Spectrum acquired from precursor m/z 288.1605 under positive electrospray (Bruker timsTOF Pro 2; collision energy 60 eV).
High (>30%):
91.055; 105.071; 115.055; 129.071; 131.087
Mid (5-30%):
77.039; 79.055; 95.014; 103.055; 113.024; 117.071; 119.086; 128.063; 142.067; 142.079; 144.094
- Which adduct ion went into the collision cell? [M+H]+
- Formula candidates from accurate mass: C17H21NO3 (+3.8 ppm), C11H23F2NO5 (-4.2 ppm), C14H25NO3S (-8.0 ppm); 17 CHNOPSFCl formulas within 10 ppm
- Predicted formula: C17H21NO3
- Assigned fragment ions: 131.087 C10H11+; 129.071 C10H9+; 115.055 C9H7+; 105.071 C8H9+; 91.055 C7H7+
- Diagnostic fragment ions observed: 91.055 = benzyl/tropylium, 77.039 = phenyl
- Which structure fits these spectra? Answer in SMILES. C1(C(=O)O)(C(=O)N2CC(c3ccccc3C)CC2C)CC1
